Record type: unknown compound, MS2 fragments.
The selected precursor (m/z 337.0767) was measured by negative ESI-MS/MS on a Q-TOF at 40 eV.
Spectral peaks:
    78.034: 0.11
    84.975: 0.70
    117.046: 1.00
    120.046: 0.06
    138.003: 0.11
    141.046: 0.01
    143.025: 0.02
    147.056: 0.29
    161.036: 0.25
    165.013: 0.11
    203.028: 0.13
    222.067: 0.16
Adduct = [M-H]-
Formula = C17H14N4O2S
Smiles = N#Cc1ccc(NC(=O)C2CSCN2C(=O)c2ccncc2)cc1
